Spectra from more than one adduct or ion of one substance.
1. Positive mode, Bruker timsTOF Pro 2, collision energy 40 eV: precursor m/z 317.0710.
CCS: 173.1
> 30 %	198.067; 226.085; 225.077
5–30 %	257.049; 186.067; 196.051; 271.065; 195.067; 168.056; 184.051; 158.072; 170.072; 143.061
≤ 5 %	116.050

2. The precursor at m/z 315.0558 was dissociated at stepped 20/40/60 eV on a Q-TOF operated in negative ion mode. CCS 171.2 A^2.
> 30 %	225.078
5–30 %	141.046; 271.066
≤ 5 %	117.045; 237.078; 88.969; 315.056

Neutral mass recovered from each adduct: 316.0637 from 317.0710 as [M+H]+; 316.0631 from 315.0558 as [M-H]-.
FORMULA	C14H12N4O3S
FRAGMENTS	from the [M-H]- precursor, 271.066 C13H11N4OS-, 225.078 C12H9N4O-
SMILES	O=C(O)CSCc1nc2c(cnn2-c2ccccc2)c(=O)[nH]1
